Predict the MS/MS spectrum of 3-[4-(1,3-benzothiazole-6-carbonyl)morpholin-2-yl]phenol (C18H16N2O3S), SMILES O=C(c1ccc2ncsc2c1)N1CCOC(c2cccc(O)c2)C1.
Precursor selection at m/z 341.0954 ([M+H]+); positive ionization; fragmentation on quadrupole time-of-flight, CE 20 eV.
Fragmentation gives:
M/Z	Relative
162.002	100
162.091	4
206.028	14
254.065	9
323.088	4
341.097	100
Ion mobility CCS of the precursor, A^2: 184.9
